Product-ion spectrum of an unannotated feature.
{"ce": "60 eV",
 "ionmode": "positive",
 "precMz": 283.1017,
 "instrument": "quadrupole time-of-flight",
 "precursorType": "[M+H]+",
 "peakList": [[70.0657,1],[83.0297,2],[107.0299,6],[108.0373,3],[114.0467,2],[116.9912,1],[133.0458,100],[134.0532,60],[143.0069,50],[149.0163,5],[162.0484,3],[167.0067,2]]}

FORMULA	C14H16ClFN2O
SMILES	NC1CCN(C(=O)C2CC2c2c(F)cccc2Cl)C1
